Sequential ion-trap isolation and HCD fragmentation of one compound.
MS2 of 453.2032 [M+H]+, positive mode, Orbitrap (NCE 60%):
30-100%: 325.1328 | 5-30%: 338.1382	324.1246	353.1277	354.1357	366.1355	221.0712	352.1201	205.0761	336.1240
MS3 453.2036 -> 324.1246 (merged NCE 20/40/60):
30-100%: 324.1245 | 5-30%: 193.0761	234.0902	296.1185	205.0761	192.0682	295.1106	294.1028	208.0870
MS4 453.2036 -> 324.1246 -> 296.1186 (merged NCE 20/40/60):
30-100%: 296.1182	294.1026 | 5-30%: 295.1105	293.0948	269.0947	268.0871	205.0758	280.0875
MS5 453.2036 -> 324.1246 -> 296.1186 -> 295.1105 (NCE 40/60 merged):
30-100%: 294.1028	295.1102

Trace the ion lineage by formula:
C26H25N6O2+ -(C6H11NO2)-> C20H14N5+ -(N2)-> C20H14N3+ -(H)-> C20H13N3+
{"formula": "C26H24N6O2", "class": "Diazanaphthalenes / Benzodiazines", "smiles": "CC(C)NC(=O)COc1cccc(-c2nc(Nc3ccc4[nH]ncc4c3)c3ccccc3n2)c1"}
